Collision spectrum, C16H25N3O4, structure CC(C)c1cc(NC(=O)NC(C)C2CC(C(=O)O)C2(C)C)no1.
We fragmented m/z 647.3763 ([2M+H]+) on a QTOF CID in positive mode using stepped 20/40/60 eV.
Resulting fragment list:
m/z (Th)	rel_int
100.0766	30
109.1025	78
127.0858	54
137.0989	28
153.0659	154
153.0697	137
154.1255	117
170.0932	592
170.0976	80
171.1040	86
306.1814	32
324.1908	1000
